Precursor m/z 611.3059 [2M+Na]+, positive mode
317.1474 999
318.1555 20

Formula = C15H22N2O4
Instrument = Bruker timsTOF Pro 2
Collision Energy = 20 eV
Ccs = 234.0
